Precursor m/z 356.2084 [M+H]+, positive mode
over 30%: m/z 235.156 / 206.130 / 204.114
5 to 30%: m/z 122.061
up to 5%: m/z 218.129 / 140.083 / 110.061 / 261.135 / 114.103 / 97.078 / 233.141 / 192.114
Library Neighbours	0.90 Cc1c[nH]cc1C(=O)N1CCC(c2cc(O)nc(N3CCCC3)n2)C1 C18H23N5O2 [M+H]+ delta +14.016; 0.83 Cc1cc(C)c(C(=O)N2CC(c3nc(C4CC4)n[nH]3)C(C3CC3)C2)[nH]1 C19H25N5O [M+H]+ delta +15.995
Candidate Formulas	C19H25N5O2 (+0.8 ppm), C15H30FNO7 (+1.4 ppm), C18H29NO6 (+4.6 ppm); 32 CHNOPSFCl formulas within 10 ppm
Formula	C19H25N5O2
Precursor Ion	C19H26N5O2+
Smiles	Cc1cc(C)c(C(=O)N2CCC(c3cc(O)nc(N4CCCC4)n3)C2)[nH]1
Instrument	Bruker timsTOF Pro 2
Collision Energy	40 eV
Ccs	186.0
